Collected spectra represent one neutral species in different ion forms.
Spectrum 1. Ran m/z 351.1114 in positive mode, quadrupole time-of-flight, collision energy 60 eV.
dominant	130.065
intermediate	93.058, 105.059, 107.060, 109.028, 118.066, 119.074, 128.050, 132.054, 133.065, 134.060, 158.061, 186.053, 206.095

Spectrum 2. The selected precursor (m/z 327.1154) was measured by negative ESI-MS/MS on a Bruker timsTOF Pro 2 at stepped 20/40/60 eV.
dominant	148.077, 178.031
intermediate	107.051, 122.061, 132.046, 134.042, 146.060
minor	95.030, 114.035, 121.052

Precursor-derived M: 328.1222 from 351.1114 as [M+Na]+, 328.1227 from 327.1154 as [M-H]-.
Question: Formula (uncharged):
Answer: C18H17FN2O3
Question: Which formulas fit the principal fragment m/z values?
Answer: from the [M+Na]+ precursor, 134.060 C8H8NO+; 133.065 C9H9O+; 132.054 C7H9NaO+; 130.065 C9H8N+
Question: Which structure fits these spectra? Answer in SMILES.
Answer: Cc1ccc2c(c1)OCCN2C(=O)CNC(=O)c1cccc(F)c1
Question: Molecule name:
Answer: 3-fluoro-N-[2-(7-methyl-3,4-dihydro-2H-1,4-benzoxazin-4-yl)-2-oxoethyl]benzamide
